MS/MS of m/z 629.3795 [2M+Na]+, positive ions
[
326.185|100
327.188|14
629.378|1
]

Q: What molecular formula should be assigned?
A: C17H25N3O2
Q: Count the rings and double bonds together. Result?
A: 7
Q: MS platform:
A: Bruker timsTOF Pro 2
Q: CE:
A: 20 eV
Q: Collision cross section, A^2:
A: 252.7
